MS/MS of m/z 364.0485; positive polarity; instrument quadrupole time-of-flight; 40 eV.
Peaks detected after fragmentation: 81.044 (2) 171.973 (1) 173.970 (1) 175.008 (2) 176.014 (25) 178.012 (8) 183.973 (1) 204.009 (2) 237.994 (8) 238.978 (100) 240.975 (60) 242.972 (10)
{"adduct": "[M+H]+", "neutral_mass": "363.0402", "formula": "C14H11Cl2N7O", "groups": "amide; benzene ring; pyrazole; aryl chloride", "smiles": "O=C(NC1(c2nnn[nH]2)CC1)c1ccn(-c2ccc(Cl)cc2Cl)n1"}
